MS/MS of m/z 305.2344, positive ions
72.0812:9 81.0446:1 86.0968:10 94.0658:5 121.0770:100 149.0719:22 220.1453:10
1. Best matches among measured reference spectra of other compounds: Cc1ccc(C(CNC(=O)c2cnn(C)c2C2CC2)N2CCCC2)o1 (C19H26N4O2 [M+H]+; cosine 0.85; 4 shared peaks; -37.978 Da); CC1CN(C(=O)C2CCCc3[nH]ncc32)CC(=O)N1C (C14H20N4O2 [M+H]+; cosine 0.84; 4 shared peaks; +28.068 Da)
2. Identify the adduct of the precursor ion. [M+H]+
3. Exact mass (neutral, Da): 304.2263
4. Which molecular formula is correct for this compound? C17H28N4O
5. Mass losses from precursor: C5H11N (piperidine) to 220.1453
6. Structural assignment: CC(C)(CNC(=O)C1CCc2cn[nH]c2C1)N1CCCCC1
7. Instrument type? Bruker timsTOF Pro 2
8. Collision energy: 40 eV
9. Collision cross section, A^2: 173.9
